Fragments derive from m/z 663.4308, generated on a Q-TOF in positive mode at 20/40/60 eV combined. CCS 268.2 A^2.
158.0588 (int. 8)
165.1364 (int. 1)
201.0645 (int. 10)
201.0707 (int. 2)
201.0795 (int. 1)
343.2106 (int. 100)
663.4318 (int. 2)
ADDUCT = [2M+Na]+
FORMULA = C17H28N4O2
RDBE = 6
GROUPS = tertiary amine; urea; pyridine; piperazine
SMILES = CC(C)(C)N1CCN(C(=O)NCc2c(C)cc(C)[nH]c2=O)CC1
